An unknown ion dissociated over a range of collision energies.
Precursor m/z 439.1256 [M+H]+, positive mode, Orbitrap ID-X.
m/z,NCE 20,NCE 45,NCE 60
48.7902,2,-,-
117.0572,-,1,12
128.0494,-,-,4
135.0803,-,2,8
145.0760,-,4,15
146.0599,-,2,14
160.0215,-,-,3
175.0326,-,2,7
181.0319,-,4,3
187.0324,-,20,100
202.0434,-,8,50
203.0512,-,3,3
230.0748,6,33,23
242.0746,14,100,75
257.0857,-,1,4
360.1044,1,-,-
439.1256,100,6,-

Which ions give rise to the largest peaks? 242.0746 C13H12N3S+, 230.0748 C12H12N3S+, 202.0434 C10H8N3S+. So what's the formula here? C22H22N4O2S2. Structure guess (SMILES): CCc1nn2c(CNS(=O)(=O)c3ccc4c(c3)CCC4)c(-c3ccccc3)nc2s1. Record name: N-({2-ETHYL-6-PHENYLIMIDAZO[2,1-B][1,3,4]THIADIAZOL-5-YL}METHYL)-2,3-DIHYDRO-1H-INDENE-5-SULFONAMIDE.
